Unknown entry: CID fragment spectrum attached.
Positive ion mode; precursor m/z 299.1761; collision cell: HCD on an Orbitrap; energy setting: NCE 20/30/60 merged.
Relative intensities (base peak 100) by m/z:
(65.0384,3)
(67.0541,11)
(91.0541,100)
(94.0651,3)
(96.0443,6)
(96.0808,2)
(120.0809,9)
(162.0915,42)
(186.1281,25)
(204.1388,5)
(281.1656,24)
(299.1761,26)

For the [M+H]+ case the neutral comes to 299.1761 - 1.0073 = 298.1688 Da.
5 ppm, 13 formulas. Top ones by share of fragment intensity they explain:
C11H22N8S 0.0 ppm, 56%
C15H23FN2O3 -1.5 ppm, 79%
C18H22N2O2 +2.3 ppm, 100%
C18H22N2O2 (+2.3 ppm, RDBE 9) gives the best fit to the product ions.
Annotated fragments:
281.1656 C18H21N2O+, loss of water (H2O)
186.1281 C13H16N+, loss of C5H7NO2
162.0915 C10H12NO+, loss of C8H11NO
120.0809 C8H10N+, loss of C10H13NO2
96.0443 C5H6NO+, loss of C13H17NO
91.0541 C7H7+, loss of C11H16N2O2; benzyl/tropylium
67.0541 C5H7+, loss of C13H16N2O2
Annotation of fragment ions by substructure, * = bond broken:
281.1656 *C1(Cn2ccccc2=O)CCN(Cc2ccccc2)CC1
186.1281 *CC1(*)CCN(Cc2ccccc2)CC1
96.0443 *n1ccccc1=O
91.0541 *Cc1ccccc1
The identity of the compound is O=c1ccccn1CC1(O)CCN(Cc2ccccc2)CC1, formula C18H22N2O2.
